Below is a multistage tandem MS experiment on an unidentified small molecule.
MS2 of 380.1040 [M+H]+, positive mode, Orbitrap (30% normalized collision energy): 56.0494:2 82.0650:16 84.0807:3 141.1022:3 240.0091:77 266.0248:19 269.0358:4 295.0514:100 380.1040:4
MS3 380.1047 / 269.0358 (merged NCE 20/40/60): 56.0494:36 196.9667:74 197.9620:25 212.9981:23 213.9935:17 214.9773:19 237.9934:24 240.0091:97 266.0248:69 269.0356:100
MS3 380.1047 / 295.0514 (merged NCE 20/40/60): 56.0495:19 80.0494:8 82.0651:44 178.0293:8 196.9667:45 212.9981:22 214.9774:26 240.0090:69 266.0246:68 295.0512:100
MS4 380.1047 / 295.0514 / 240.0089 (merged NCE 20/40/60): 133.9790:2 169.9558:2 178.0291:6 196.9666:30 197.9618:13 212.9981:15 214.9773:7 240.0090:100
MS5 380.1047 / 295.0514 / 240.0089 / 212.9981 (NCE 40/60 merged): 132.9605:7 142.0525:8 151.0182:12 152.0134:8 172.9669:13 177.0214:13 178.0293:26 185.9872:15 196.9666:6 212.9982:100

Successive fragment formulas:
C17H20Cl2N5O+, minus C6H9NO gives C11H11Cl2N4+
C17H20Cl2N5O+, minus C4H7NO gives C13H13Cl2N4+, minus C3H5N gives C10H8Cl2N3+, minus CHN gives C9H7Cl2N2+
{"formula": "C17H19Cl2N5O", "smiles": "O=C(CN1CCN(c2cnc3cc(Cl)c(Cl)cc3n2)CC1)NC1CC1"}
